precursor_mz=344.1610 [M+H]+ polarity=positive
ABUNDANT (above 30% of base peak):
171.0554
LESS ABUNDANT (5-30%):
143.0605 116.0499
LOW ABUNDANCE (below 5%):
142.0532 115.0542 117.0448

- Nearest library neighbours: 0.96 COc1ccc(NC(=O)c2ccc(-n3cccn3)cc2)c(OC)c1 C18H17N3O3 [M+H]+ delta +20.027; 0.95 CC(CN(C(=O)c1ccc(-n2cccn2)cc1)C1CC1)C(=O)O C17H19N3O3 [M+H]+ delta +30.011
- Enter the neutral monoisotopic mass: 343.1532
- What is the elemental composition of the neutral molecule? C18H21N3O4
- What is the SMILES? O=C(O)CCN(C(=O)c1ccc(-n2cccn2)cc1)C1CCOCC1
- Which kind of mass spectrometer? Bruker timsTOF Pro 2
- Energy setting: 40 eV
- CCS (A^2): 183.8
